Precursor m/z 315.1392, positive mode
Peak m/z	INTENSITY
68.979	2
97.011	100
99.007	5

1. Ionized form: [M+H]+
2. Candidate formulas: C15H18N6S (+1.8 ppm), C12H19FN6OS (-1.9 ppm), C13H25Cl2FN2O (-2.8 ppm), C17H18F4O (+8.1 ppm); 46 CHNOPSFCl formulas within 10 ppm
3. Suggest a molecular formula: C15H18N6S
4. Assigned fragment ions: 97.011 C5H5S+
5. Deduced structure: Cc1nc2cncc(N3CCN(Cc4ccsc4)CC3)n2n1
6. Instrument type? Bruker timsTOF Pro 2
7. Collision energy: 60 eV
8. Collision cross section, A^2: 171.1
